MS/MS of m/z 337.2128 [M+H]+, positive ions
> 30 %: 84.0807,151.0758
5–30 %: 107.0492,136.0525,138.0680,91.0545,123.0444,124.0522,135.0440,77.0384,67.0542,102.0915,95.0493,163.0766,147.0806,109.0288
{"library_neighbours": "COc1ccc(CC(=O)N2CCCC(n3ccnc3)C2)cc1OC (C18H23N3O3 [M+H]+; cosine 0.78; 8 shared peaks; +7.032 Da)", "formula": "C18H28N2O4", "fragments": "136.0525 C8H8O2+; 107.0492 C7H7O+; 84.0807 C5H10N+", "diagnostic_ions": "84.0807 = tetrahydropyridinium (piperidine type), 77.0384 = phenyl", "groups": "alcohol, methoxy, urea, benzene ring, piperidine", "smiles": "COc1ccc(C(C)(C)CNC(=O)N2CCCC(O)C2)cc1OC", "instrument": "Bruker timsTOF Pro 2", "collision_energy": "60 eV", "ccs": "174.6"}
